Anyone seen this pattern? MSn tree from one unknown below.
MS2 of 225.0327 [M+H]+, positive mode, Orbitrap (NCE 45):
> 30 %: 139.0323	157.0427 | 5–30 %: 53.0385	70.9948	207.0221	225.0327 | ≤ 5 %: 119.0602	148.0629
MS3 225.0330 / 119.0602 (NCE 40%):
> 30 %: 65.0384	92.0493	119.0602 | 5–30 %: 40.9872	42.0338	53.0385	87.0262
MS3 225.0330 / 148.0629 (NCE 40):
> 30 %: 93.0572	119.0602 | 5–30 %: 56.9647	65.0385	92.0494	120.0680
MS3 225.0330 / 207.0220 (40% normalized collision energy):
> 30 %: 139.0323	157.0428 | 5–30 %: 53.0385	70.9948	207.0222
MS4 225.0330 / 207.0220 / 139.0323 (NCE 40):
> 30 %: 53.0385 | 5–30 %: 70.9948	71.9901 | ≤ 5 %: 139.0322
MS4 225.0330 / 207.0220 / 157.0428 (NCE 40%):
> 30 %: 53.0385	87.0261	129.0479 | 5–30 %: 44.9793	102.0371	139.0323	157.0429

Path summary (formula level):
C9H9N2O3S+, minus H2O gives C9H7N2O2S+, minus C3O2 gives C6H7N2S+
Q: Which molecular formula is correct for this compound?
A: C9H8N2O3S
Q: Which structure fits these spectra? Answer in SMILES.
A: Cc1sc2ncc(C(=O)O)c(=O)n2c1C
